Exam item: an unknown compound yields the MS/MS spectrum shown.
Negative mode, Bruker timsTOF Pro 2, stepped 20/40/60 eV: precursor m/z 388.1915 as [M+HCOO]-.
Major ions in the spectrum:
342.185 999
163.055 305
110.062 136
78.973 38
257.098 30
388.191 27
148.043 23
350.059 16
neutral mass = 343.1930
fragments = 342.185 C16H28N3O3S-, 163.055 C5H11N2O2S-, 110.062 C6H8NO-
formula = C16H29N3O3S
rdbe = 4
smiles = S(=O)(=O)(N1CCCCC1)N1CCC(C(=O)NC(C)CC=C)CC1
name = N-(pent-4-en-2-yl)-1-(piperidine-1-sulfonyl)piperidine-4-carboxamide
